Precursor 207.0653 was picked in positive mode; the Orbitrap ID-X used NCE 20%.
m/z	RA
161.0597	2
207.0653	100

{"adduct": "[M+H]+", "formula": "C11H10O4", "class": "Isocoumarins and derivatives", "groups": "phenol, alcohol, benzene ring", "smiles": "Cc1cc(O)cc2c(=O)oc(CO)cc12"}
